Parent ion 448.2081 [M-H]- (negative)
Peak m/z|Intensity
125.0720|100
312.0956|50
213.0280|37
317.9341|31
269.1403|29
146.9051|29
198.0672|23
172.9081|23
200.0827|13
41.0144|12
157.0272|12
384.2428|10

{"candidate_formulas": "C16H38ClFN5O2PS (-0.6 ppm), C23H32FN3O3S (+1.2 ppm), C20H30F3N3O5 (+3.6 ppm); 73 CHNOPSFCl formulas within 5 ppm", "formula": "C23H32FN3O3S", "precursor_ion": "C23H31FN3O3S-", "name": "1-{4-[5-(4-FLUOROPHENYL)-4-METHYL-1,1-DIOXIDO-3-ISOTHIAZOLYL]-1,4-DIAZEPAN-1-YL}-2-PROPYL-1-PENTANONE", "smiles": "CCCC(CCC)C(=O)N1CCCN(C2=NS(=O)(=O)C(c3ccc(F)cc3)=C2C)CC1", "instrument": "Orbitrap ID-X, MSn scans merged into one pseudo-MS2", "collision_energy": "merged NCE 20/30/40/60"}
